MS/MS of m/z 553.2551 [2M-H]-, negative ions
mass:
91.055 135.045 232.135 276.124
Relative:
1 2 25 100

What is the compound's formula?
C15H19NO4
Peak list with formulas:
276.124 C15H18NO4-, 232.135 C14H18NO2-
Which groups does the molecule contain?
carboxylic acid, amide, benzene ring
Canonical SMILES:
CC1(NC(=O)Cc2cccc(C(=O)O)c2)CCOCC1
Compound:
3-{[(4-methyloxan-4-yl)carbamoyl]methyl}benzoic acid
Instrument:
Bruker timsTOF Pro 2
Which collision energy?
40 eV
Collision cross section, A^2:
232.2
